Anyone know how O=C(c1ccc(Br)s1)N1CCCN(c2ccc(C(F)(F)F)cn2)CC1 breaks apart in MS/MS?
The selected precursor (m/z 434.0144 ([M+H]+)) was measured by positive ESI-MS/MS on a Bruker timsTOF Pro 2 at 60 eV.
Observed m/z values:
188.901 100 C5H2BrOS+
160.906 10 C4H2BrS+
116.934 9
81.988 4 C4H2S+
Ion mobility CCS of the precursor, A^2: 181.4
